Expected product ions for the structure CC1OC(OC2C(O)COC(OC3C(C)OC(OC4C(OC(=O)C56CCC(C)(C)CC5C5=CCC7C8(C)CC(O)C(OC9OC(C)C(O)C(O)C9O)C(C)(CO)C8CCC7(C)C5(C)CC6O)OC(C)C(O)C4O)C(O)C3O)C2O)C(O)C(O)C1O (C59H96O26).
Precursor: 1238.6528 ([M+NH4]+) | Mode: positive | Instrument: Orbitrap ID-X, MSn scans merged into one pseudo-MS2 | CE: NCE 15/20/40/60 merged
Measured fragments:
	mz=293.1233 int=100
	mz=239.0914 int=46
	mz=487.3417 int=45
	mz=111.0438 int=42
	mz=257.1021 int=37
	mz=85.0282 int=36
	mz=83.0489 int=29
	mz=651.4100 int=27
	mz=469.3309 int=25
	mz=279.1078 int=20
	mz=71.0490 int=20
	mz=129.0545 int=19
	mz=275.1126 int=17
	mz=451.3215 int=16
	mz=119.0851 int=14
	mz=57.0335 int=13
	mz=147.0654 int=9
	mz=43.0179 int=9
